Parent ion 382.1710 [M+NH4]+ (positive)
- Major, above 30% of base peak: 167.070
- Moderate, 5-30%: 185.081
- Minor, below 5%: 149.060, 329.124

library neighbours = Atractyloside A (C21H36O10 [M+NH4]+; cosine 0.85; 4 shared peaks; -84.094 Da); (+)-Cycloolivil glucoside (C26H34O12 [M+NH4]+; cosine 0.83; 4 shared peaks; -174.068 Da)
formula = C15H24O10
fragments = 185.081 C9H13O4+, 167.070 C9H11O3+, 149.060 C9H9O2+
class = Terpene glycosides
np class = Terpenoids > Monoterpenoids
smiles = CC1(O)CC(O)C2(O)C=COC(OC3OC(CO)C(O)C(O)C3O)C12
name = Harpagide
reported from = Scrophularia ningpoensis, Harpagophytum procumbens, Ajuga reptans, Ajuga decumbens, among others
instrument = Orbitrap ID-X
collision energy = NCE 15
